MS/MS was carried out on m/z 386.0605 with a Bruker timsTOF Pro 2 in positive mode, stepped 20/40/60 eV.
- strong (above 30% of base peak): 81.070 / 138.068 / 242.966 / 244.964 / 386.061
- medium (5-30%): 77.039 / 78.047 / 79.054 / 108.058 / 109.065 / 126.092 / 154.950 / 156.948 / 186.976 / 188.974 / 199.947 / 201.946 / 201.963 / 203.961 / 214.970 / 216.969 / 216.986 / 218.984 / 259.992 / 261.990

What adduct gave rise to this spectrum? [M+H]+. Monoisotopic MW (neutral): 385.0525. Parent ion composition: C16H21BrNO5+. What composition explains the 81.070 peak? C6H9+. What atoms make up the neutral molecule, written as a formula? C16H20BrNO5. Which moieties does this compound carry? carboxylic acid, amide, methoxy, benzene ring, aryl bromide. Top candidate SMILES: c1c(C(=O)NC2CCC(C(=O)O)CC2)cc(OC)c(Br)c1OC.
